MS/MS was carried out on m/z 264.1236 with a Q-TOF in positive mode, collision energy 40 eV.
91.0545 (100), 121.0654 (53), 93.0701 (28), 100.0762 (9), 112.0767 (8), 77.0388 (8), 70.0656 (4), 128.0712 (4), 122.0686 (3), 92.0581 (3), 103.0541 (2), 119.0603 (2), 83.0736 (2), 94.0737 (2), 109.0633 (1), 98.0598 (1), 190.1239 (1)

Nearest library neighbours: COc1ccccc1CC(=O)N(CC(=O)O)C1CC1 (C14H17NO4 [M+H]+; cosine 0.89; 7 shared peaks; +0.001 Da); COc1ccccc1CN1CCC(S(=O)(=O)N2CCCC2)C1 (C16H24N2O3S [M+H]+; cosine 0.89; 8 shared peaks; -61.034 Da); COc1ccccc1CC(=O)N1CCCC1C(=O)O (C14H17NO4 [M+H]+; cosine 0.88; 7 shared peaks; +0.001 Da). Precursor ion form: [M+H]+. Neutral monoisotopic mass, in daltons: 263.1158. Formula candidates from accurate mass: C14H17NO4 (+2.1 ppm), C15H13N5 (-2.9 ppm), C12H19F2NOS (+3.0 ppm), C9H18ClN5O2 (+5.4 ppm), C12H22FNS2 (-5.5 ppm); 15 CHNOPSFCl formulas within 10 ppm. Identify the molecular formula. C14H17NO4. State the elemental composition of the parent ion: C14H18NO4+. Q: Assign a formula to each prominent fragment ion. 121.0654 C8H9O+; 112.0767 C6H10NO+; 100.0762 C5H10NO+; 93.0701 C7H9+; 91.0545 C7H7+. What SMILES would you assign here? C(=O)(O)C1CCCN1C(=O)COc1ccc(C)cc1.
